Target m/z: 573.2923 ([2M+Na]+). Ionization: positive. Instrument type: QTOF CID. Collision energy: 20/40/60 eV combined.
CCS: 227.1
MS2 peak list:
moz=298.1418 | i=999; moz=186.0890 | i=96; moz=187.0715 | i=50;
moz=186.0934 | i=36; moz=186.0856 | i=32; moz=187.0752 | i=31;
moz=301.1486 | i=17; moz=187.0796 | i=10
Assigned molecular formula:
C16H21NO3
Annotation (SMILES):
CC(Cc1ccccc1)C(=O)NC(C)(C(=O)O)C1CC1
